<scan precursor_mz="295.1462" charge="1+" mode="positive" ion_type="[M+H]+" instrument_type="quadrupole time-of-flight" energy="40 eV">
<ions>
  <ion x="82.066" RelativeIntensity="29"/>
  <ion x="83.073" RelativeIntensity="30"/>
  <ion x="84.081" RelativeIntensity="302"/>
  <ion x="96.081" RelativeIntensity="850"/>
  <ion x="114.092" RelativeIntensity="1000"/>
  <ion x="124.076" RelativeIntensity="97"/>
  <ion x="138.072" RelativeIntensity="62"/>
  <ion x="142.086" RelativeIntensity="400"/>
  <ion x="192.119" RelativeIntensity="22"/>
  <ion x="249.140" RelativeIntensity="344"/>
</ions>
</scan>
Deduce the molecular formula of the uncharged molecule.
C15H19FN2O3
2D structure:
c1cc(NC(=O)CN2CCCC2(C)C(=O)O)c(F)cc1C
